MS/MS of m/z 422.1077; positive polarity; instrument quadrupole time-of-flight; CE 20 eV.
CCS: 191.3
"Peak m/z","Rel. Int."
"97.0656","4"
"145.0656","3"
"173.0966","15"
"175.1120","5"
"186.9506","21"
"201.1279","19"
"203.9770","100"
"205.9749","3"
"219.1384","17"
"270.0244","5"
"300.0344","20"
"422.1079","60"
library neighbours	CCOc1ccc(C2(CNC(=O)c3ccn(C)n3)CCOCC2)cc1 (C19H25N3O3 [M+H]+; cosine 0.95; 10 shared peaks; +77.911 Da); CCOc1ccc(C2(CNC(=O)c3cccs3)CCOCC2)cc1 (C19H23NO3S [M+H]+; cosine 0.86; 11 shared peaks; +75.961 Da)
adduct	[M+H]+
formula	C19H24BrN3O3
fragments	300.0344 C11H15BrN3O2+, 270.0244 C10H13BrN3O+, 219.1384 C14H19O2+, 203.9770 C5H7BrN3O+, 201.1279 C14H17O+, 186.9506 C5H4BrN2O+, 175.1120 C12H15O+, 173.0966 C12H13O+
name	4-bromo-N-{[4-(4-ethoxyphenyl)oxan-4-yl]methyl}-1-methyl-1H-pyrazole-3-carboxamide
smiles	CCOc1ccc(C2(CNC(=O)c3nn(C)cc3Br)CCOCC2)cc1
